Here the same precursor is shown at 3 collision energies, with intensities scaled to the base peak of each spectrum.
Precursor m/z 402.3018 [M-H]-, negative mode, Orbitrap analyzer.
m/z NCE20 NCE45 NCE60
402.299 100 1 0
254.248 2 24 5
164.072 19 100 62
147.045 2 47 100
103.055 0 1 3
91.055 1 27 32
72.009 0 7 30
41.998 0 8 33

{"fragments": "254.248 C16H32NO-, 164.072 C9H10NO2-, 147.045 C9H7O2-, 91.055 C7H7-, 72.009 C2H2NO2-, 41.998 CNO-", "formula": "C25H41NO3", "class": "Organic acids and derivatives > Carboxylic acids and derivatives > Amino acids, peptides, and analogues", "smiles": "CC(C)CCCCCCCCCCCCC(=O)NC(Cc1ccccc1)C(=O)O"}
